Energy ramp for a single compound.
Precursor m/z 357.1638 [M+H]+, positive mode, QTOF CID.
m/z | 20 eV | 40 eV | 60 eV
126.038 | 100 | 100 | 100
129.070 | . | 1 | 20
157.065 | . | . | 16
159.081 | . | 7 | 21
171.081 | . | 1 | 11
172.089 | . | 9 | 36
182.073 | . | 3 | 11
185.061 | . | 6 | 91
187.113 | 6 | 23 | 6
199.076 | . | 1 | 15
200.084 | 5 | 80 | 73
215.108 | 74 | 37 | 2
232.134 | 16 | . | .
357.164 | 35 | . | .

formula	C20H24N2O2S
smiles	Cc1cc2c(cc1C)C1(CCO2)CC1C(=O)NC(C)(C)c1nccs1
